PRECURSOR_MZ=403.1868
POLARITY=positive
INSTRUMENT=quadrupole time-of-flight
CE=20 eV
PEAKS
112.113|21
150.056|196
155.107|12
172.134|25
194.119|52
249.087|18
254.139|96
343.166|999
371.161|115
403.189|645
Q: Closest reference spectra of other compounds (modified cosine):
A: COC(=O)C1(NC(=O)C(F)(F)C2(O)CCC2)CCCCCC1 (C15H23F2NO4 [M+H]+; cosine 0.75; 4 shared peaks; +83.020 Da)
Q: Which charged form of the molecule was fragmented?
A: [M+H]+
Q: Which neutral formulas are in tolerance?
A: C20H32FO3PS (+0.4 ppm), C21H26N2O6 (+1.1 ppm), C11H24F2N8O6 (+2.1 ppm), C13H24FN10O2P (-2.5 ppm), C14H31FN4O4S2 (+6.1 ppm); 115 CHNOPSFCl formulas within 10 ppm
Q: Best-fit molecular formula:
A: C21H26N2O6
Q: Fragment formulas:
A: 371.161 C20H23N2O5+; 343.166 C19H23N2O4+; 150.056 C8H8NO2+
Q: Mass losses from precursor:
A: CH4O (methanol) to 371.161
Q: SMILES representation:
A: COC(=O)C1(NC(=O)C2CC(=O)N(c3ccc4c(c3)OCO4)C2)CCC(C)CC1
